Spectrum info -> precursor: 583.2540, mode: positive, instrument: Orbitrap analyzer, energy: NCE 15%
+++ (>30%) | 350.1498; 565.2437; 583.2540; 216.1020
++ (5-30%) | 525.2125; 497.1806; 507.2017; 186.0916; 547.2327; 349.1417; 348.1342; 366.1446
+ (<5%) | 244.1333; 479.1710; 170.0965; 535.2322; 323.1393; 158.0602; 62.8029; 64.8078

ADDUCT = [M+H]+
FORMULA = C33H34N4O6
NAME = Okaramine D
SMILES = COC1C2(O)C(=O)N3C=CC(C)(C)c4[nH]c5ccccc5c4C=C3C(=O)N2C23C(CO)C(C)(C)N2c2ccccc2C13O
REPORTED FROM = Penicillium simplicissimum
